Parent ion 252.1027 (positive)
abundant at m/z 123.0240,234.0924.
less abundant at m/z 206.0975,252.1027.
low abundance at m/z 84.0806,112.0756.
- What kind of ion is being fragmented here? [M+H]+
- Candidate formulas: C13H14FNO3 (-1.4 ppm), C7H15FN5O2P (+2.7 ppm), C8H14F5NO2 (+3.8 ppm), C6H14FN7OS (-4.1 ppm), C6H11F2N7O2 (+4.8 ppm); 10 CHNOPSFCl formulas within 5 ppm
- Elemental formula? C13H14FNO3
- Assign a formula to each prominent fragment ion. 234.0924 C13H13FNO2+, 206.0975 C12H13FNO+, 123.0240 C7H4FO+, 112.0756 C6H10NO+
- Neutral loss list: H2O (water) to 234.0924; CH2O2 (formic acid (or H2O + CO)) to 206.0975
- Proposed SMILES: O=C(O)C1CCCN(C(=O)c2ccccc2F)C1
- Which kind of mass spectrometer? Orbitrap ID-X
- Collision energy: 20% (normalized)
